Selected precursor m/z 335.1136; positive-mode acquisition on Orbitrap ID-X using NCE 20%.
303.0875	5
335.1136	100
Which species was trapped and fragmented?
[M+H]+
Candidate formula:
C18H14N4O3
MS2 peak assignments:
303.0875 C17H11N4O2+
What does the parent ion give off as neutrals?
CH4O (methanol) to 303.0875
Output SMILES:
COC(=O)c1ccc(Oc2nc3ccccc3n3c(C)nnc23)cc1
